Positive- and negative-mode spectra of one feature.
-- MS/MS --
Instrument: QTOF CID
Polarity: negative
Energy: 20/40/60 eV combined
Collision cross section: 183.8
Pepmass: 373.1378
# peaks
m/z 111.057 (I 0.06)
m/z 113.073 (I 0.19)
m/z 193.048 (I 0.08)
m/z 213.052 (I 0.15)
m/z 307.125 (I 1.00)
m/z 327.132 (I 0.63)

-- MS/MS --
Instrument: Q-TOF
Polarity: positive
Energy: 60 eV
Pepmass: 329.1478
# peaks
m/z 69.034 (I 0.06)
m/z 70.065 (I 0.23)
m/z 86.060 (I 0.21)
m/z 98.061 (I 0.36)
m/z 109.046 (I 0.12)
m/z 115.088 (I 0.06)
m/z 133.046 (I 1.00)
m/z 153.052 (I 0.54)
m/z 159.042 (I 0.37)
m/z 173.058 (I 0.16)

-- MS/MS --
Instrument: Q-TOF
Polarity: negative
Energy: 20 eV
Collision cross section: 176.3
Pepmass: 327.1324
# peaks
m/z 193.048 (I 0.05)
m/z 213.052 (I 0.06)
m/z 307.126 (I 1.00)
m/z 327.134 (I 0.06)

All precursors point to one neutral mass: 328.1396 from 373.1378 as [M+HCOO]-; 328.1405 from 329.1478 as [M+H]+; 328.1397 from 327.1324 as [M-H]-.
Formula	C16H19F3N2O2
Fragments	from the [M+HCOO]- precursor, 327.132 C16H18F3N2O2-; 307.125 C16H17F2N2O2-; 193.048 C11H7F2O-; 113.073 C5H9N2O-
Name	1-{3-[4-(trifluoromethyl)phenyl]butanoyl}pyrrolidine-3-carboxamide
Smiles	CC(CC(=O)N1CCC(C(N)=O)C1)c1ccc(C(F)(F)F)cc1
